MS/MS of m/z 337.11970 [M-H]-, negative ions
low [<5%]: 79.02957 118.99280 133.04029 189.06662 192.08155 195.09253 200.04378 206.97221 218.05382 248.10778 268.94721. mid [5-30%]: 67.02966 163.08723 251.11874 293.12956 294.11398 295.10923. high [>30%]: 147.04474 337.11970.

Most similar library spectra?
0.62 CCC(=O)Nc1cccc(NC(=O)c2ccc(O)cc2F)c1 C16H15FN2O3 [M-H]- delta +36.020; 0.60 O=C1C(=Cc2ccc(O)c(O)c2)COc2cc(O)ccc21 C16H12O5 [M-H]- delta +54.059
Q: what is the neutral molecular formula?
C19H18N2O4
Which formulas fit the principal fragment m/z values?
295.10923 C17H15N2O3-, 294.11398 C18H16NO3-, 147.04474 C9H7O2-
Which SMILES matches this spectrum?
CCC(=O)Nc1ccc(NC(=O)CC2OC(=O)c3ccccc32)cc1
Which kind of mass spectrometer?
Orbitrap ID-X
CE:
stepped or merged NCE 20/30/60
